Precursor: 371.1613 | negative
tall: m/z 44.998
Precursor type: [M+HCOO]-
Candidate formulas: C19H22N2O3 (+0.2 ppm), C13H23N6O2P (+3.3 ppm), C17H27O4P (-4.9 ppm); 20 CHNOPSFCl formulas within 5 ppm
Molecular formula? C19H22N2O3
Inferred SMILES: CC1Cc2cc(-c3cc(CC(=O)NC4CCCC4)no3)ccc2O1
Instrument: Orbitrap ID-X
Collision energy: NCE 15%
